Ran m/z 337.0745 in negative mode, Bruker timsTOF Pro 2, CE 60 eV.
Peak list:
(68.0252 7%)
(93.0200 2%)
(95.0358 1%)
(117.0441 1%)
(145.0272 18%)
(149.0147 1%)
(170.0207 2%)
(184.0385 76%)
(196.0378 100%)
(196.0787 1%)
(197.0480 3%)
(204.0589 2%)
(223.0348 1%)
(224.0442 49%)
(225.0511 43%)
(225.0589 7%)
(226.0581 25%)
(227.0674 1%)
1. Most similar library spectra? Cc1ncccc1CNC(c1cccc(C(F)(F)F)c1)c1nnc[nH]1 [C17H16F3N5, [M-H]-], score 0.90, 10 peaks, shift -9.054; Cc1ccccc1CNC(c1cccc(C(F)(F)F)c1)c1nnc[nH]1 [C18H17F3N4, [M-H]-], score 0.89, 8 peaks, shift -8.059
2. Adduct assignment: [M-H]-
3. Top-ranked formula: C15H13F3N4S
4. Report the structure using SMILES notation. FC(F)(F)c1cccc(C(NCc2ccsc2)c2nnc[nH]2)c1
